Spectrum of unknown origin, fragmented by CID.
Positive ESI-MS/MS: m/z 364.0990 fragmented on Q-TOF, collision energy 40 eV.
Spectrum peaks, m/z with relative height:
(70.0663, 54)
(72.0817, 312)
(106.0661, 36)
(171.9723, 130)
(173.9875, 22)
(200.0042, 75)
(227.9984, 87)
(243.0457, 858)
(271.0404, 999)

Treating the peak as [M+H]+ leaves a neutral of 364.0990 - 1.0073 = 363.0917 Da.
Taking C18H19Cl2N3O from the 109 candidates at 10 ppm (+3.3 ppm error, RDBE 10).
Which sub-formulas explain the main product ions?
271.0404 C12H13Cl2N2O+, loss of C6H7N
243.0457 C11H13Cl2N2+, loss of C7H7NO
227.9984 C10H8Cl2NO+, loss of C8H12N2
200.0042 C9H8Cl2N+, loss of C9H12N2O
171.9723 C7H4Cl2N+, loss of C11H16N2O
106.0661 C7H8N+, loss of C11H12Cl2N2O
72.0817 C4H10N+, loss of C14H10Cl2N2O
70.0663 C4H8N+, loss of C14H12Cl2N2O; pyrrolinium (proline/pyrrolidine immonium)
Matched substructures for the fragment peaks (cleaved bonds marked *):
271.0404 *CN(C)C1CCN(c2ccc(Cl)cc2Cl)C1=O
227.9984 *C1CCN(c2ccc(Cl)cc2Cl)C1=O
171.9723 *CN(*)c1ccc(Cl)cc1Cl
106.0661 *CCc1ccccn1
The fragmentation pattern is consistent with CN(CCc1ccccn1)C1CCN(c2ccc(Cl)cc2Cl)C1=O, formula C18H19Cl2N3O.
